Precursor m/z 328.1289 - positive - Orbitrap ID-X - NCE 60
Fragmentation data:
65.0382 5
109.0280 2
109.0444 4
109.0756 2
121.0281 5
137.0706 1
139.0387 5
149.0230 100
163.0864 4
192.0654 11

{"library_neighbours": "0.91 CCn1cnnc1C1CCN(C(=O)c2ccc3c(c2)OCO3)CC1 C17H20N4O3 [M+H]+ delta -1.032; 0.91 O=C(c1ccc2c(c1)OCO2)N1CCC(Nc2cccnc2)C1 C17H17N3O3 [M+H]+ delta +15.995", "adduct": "[M+H]+", "neutral_mass": "327.1219", "formula": "C17H17N3O4", "fragments": "192.0654 C10H10NO3+, 163.0864 C9H11N2O+, 149.0230 C8H5O3+, 121.0281 C7H5O2+, 65.0382 C5H5+", "rdbe": "11", "groups": "amide, benzene ring", "smiles": "O=C(NCCn1nc(C2CC2)ccc1=O)c1ccc2c(c1)OCO2"}
